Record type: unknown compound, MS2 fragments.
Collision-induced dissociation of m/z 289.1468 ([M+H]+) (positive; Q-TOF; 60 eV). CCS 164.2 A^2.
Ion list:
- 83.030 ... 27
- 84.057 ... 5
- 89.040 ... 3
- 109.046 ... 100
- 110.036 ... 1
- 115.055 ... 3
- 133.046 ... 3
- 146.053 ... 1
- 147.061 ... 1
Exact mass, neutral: 288.1386
Annotated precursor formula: C15H18FN4O+
Assign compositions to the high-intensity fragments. 133.046 C9H6F+, 109.046 C7H6F+, 84.057 C3H6N3+
m/z 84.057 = C3H6N3+
Proposed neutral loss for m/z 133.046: C6H12N4O
Any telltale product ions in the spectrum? 109.046 = fluorobenzyl
Neutral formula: C15H17FN4O
Q: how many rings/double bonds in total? 9
Which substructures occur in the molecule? amide, benzene ring, aryl fluoride
Translate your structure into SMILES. Cn1ncnc1C(=O)NCC1(c2cccc(F)c2)CCC1
